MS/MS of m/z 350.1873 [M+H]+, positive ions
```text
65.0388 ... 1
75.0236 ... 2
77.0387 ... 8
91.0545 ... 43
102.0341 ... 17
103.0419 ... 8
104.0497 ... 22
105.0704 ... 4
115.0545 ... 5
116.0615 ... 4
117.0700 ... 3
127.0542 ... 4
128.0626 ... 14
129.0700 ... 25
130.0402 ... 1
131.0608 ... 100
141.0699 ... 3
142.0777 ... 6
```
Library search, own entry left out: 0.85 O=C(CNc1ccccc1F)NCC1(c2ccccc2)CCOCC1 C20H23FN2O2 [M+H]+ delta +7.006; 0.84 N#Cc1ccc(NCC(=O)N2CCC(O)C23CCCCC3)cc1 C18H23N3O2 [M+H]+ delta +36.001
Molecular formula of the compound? C21H23N3O2
What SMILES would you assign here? N#Cc1ccc(NCC(=O)NCC2(c3ccccc3)CCOCC2)cc1
Instrument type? Bruker timsTOF Pro 2
CE: 60 eV
CCS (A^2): 189.7
